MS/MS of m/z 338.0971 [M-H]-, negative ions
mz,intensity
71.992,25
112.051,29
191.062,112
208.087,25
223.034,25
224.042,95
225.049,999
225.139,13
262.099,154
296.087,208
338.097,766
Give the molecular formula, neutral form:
C18H17N3O2S
Determine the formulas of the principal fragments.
296.087 C16H14N3OS-; 225.049 C13H9N2S-; 224.042 C13H8N2S-
Resolved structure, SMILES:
O=C(C)NC(C)C(=O)Nc1nc(-c2cccc3ccccc23)cs1
MS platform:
Bruker timsTOF Pro 2
CE:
20/40/60 eV combined
CCS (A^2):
187.7
